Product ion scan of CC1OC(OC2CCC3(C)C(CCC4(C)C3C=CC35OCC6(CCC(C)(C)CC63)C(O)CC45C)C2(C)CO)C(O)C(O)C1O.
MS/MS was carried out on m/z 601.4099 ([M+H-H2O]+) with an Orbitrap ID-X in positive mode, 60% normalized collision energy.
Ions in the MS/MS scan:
57.033:420[C3H5O+] 75.044:999[C3H7O2+] 81.069:248[C6H9+] 95.085:269[C7H11+] 105.069:433[C8H9+] 107.085:341[C8H11+] 119.085:339[C9H11+] 133.101:250[C10H13+] 145.101:305[C11H13+] 159.116:315[C12H15+] 171.117:236[C13H15+] 187.148:248[C14H19+]
